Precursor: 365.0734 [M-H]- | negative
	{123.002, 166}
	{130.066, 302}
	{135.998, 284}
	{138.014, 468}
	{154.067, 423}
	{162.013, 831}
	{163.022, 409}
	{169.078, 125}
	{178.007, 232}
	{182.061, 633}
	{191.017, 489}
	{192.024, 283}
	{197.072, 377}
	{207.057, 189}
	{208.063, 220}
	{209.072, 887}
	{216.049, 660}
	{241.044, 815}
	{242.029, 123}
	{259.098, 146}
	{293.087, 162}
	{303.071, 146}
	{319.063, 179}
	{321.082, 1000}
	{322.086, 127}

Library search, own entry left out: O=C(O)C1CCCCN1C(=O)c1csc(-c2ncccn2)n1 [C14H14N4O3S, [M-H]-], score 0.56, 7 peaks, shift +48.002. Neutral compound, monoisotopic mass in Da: 366.0787. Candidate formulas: C9H21Cl2FN6O2S (-0.3 ppm), C18H14N4O3S (+5.5 ppm), C14H19FO8S (+6.0 ppm), C14H23ClN2O3S2 (-8.7 ppm); 152 CHNOPSFCl formulas within 10 ppm. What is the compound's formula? C18H14N4O3S. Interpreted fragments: 321.082 C17H13N4OS-, 241.044 C13H9N2OS-, 162.013 C7H4N3S-. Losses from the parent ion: CO2 (carbon dioxide) to 321.082. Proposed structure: O=C(O)C1Cc2ccccc2CN1C(=O)c1csc(-c2ncccn2)n1. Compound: 2-[2-(pyrimidin-2-yl)-1,3-thiazole-4-carbonyl]-1,2,3,4-tetrahydroisoquinoline-3-carboxylic acid. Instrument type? Bruker timsTOF Pro 2. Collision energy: 40 eV. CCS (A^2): 193.5.
